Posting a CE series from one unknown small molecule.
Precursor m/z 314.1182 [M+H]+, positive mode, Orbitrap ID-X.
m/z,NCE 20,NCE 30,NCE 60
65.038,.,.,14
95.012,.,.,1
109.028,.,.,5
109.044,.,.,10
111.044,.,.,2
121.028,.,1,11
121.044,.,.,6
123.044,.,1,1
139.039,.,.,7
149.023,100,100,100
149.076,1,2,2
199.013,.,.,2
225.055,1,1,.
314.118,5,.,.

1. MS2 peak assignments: 149.023 C8H5O3+; 121.028 C7H5O2+; 109.044 C7H6F+; 65.038 C5H5+
2. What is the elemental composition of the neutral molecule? C18H16FNO3
3. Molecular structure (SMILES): O=C(NCC1(c2ccc(F)cc2)CC1)c1ccc2c(c1)OCO2
